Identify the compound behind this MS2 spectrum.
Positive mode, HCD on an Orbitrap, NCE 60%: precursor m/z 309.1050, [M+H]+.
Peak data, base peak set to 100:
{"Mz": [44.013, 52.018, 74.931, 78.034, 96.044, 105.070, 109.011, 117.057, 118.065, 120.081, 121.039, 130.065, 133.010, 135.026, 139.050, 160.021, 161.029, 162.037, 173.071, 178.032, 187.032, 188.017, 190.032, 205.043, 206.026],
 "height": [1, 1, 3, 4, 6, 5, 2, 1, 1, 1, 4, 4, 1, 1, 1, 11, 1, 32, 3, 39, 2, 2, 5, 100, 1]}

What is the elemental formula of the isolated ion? C18H17N2OS+. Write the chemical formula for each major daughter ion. 205.043 C10H9N2OS+; 190.032 C10H8NOS+; 162.037 C9H8NS+; 160.021 C9H6NS+; 105.070 C8H9+. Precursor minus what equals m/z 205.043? C8H8. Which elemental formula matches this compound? C18H16N2OS. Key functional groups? amide; benzene ring; pyridine; thiophene. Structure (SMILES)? CC(NC(=O)c1ccc(-c2cccs2)nc1)c1ccccc1. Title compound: N-(1-PHENYLETHYL)-6-(THIOPHEN-2-YL)PYRIDINE-3-CARBOXAMIDE.
